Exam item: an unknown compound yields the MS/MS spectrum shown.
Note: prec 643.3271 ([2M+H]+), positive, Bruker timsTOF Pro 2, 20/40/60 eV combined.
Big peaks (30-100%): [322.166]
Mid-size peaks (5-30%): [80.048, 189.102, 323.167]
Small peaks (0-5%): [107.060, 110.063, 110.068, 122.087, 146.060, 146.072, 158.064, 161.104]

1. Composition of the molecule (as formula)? C18H19N5O
2. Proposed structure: C1C(=O)N(C)C(c2ccncc2)C1CNc1nc(C)ccc1C#N
